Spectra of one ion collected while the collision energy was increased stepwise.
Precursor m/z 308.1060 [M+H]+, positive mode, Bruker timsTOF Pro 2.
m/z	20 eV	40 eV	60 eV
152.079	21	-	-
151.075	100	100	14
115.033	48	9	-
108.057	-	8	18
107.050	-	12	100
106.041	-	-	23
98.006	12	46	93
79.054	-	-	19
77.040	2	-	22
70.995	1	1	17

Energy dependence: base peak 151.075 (C9H11O2+) at low CE -> 107.050 (C7H7O+) at high CE.
Question: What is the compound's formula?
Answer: C14H17N3O3S
Question: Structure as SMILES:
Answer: COc1ccc(CNC(=O)NCc2cscn2)cc1OC
